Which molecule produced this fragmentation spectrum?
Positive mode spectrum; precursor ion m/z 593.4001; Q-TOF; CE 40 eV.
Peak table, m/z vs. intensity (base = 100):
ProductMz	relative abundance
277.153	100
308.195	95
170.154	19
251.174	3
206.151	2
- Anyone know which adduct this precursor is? [2M+Na]+
- What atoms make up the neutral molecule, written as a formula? C14H27N3O3
- Which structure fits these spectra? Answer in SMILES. CCCN(CCC(=O)NC(=O)NC)CC1CCCCO1
